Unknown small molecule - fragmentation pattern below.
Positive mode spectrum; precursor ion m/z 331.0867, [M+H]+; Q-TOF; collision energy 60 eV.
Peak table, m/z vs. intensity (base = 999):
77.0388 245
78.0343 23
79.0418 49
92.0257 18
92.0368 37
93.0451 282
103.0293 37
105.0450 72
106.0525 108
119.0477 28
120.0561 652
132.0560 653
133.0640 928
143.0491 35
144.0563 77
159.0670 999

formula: C15H14N4O3S
groups: methoxy; sulfonamide; benzene ring; pyridine; pyrazole
smiles: COc1ccccc1S(=O)(=O)Nc1cccnc1-n1cccn1
